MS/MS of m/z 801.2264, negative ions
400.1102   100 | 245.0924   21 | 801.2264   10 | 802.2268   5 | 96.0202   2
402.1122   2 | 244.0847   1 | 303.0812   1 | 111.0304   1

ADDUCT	[2M-H]-
FORMULA	C18H19N5O4S
SMILES	Cc1ccc(S(=O)(=O)N(C)c2ccc(C(=O)NCc3n[nH]c(=O)[nH]3)cc2)cc1
NAME	4-(N-methyl-4-methylbenzenesulfonamido)-N-[(5-oxo-4,5-dihydro-1H-1,2,4-triazol-3-yl)methyl]benzamide
INSTRUMENT	Bruker timsTOF Pro 2
COLLISION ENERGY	20/40/60 eV combined
CCS	256.3
